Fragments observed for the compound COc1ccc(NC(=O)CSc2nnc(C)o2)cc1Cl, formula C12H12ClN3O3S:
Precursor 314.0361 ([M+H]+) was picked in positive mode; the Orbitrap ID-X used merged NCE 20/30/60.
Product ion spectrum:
Intense (>30%): 115.050, 157.007
Moderate (5-30%): 43.018, 83.024, 85.039, 97.039, 131.027, 148.039, 160.063, 162.054, 163.063, 180.992, 196.016, 201.090, 236.059, 314.036
Faint (<5%): 133.052, 135.067, 187.993, 195.034
